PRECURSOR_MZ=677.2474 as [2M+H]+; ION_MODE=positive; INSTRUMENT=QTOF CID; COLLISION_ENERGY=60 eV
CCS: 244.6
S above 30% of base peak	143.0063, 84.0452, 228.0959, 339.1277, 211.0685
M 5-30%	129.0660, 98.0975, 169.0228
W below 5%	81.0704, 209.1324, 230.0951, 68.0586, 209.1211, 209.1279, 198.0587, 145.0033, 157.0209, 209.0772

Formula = C17H20ClFN2O2
Fragments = 211.0685 C12H13ClF+; 143.0063 C7H5ClF+; 129.0660 C5H9N2O2+; 98.0975 C6H12N+; 84.0452 C4H6NO+
Smiles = O=C1CCC(C(=O)NCC2(c3ccc(F)cc3Cl)CCCC2)N1
Name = (2R)-N-{[1-(2-chloro-4-fluorophenyl)cyclopentyl]methyl}-5-oxopyrrolidine-2-carboxamide
